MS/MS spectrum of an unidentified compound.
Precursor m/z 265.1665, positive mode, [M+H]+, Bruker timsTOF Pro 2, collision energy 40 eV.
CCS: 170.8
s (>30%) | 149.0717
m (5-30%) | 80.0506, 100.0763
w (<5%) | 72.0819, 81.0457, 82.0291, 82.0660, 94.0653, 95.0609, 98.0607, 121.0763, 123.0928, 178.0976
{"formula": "C13H20N4O2", "groups": "amide; secondary amine; morpholine; pyrazole", "name": "5-cyclopropyl-1-methyl-N-[(morpholin-2-yl)methyl]-1H-pyrazole-3-carboxamide", "smiles": "Cn1nc(C(=O)NCC2CNCCO2)cc1C1CC1"}
